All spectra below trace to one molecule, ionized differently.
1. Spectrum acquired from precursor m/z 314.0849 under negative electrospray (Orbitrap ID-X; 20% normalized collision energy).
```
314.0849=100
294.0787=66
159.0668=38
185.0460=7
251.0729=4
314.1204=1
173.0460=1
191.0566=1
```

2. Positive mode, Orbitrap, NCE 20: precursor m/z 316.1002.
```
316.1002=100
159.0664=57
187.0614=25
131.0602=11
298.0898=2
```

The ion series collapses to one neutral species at 315.0922 from 314.0849 as [M-H]-; 315.0929 from 316.1002 as [M+H]+.
{"formula": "C15H11F2N5O", "fragments": "from the [M+H]+ precursor, 187.0614 C9H7N4O+; 159.0664 C8H7N4+", "smiles": "O=C(Cc1nc(-c2ccccn2)n[nH]1)Nc1cc(F)ccc1F", "name": "N-(2,5-DIFLUOROPHENYL)-2-[3-(PYRIDIN-2-YL)-1H-1,2,4-TRIAZOL-5-YL]ACETAMIDE"}
